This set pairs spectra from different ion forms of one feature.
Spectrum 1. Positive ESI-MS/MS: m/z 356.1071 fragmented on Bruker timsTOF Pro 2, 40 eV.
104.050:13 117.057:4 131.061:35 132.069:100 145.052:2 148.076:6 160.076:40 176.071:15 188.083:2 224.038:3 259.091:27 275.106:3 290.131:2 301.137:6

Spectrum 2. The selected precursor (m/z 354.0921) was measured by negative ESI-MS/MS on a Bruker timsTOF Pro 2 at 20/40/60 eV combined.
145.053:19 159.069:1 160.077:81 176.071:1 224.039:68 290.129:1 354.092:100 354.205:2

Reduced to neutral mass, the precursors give 355.0998 from 356.1071 as [M+H]+, 355.0994 from 354.0921 as [M-H]-.
Which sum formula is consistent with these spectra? C18H17N3O3S
Key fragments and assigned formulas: from the [M+H]+ precursor, 160.076 C10H10NO+; 148.076 C9H10NO+; 132.069 C8H8N2+; 131.061 C8H7N2+; 117.057 C8H7N+
Report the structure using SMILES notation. CC1(C)C(=O)Nc2ccc(S(=O)(=O)Nc3cccc4cc[nH]c34)cc21
